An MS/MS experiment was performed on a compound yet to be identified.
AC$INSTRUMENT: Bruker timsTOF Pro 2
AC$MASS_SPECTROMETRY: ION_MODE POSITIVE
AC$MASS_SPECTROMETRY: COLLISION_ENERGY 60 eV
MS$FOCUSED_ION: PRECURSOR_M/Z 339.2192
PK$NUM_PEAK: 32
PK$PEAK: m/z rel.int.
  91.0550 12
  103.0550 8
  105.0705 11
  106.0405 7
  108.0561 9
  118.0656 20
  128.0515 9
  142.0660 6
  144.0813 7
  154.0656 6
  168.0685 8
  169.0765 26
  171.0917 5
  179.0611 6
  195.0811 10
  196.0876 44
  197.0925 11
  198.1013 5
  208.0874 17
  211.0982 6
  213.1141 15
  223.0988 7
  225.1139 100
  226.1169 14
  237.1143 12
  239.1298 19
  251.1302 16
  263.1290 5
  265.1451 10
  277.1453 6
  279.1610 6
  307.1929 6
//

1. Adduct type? [M+H]+
2. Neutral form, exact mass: 338.2107
3. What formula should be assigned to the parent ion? C20H27N4O+
4. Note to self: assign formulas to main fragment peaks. 225.1139 C13H13N4+, 196.0876 C12H10N3+, 169.0765 C11H9N2+
5. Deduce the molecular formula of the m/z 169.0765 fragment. C11H9N2+
6. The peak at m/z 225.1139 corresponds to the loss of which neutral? C7H14O
7. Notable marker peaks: 91.0550 = benzyl/tropylium
8. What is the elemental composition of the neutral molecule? C20H26N4O
9. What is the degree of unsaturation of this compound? 10
10. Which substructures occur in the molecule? alcohol, aniline nitrogen, benzene ring, piperidine, pyrimidine
11. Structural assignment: CC(CO)C1CCN(c2nccc(N3Cc4ccccc4C3)n2)CC1
12. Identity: 2-{1-[4-(2,3-dihydro-1H-isoindol-2-yl)pyrimidin-2-yl]piperidin-4-yl}propan-1-ol
